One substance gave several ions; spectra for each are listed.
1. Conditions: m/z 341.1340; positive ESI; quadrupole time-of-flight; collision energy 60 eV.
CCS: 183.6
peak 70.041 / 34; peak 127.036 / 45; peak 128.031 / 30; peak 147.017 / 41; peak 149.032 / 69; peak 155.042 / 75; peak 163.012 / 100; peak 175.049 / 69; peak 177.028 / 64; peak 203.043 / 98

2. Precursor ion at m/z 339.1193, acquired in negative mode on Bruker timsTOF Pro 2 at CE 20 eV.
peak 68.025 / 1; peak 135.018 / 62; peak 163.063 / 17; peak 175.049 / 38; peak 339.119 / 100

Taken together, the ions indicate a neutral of 340.1267 from 341.1340 as [M+H]+; 340.1266 from 339.1193 as [M-H]-.
formula: C14H15F3N6O
fragments: from the [M+H]+ precursor, 203.043 C8H6F3N2O+, 177.028 C6H4F3N2O+, 175.049 C7H6F3N2+, 163.012 C5H2F3N2O+, 149.032 C5H4F3N2+
smiles: O=C(NCC1(n2cncn2)CC1)c1cc(C(F)(F)F)nn1C1CC1
name: 1-cyclopropyl-N-{[1-(1H-1,2,4-triazol-1-yl)cyclopropyl]methyl}-3-(trifluoromethyl)-1H-pyrazole-5-carboxamide
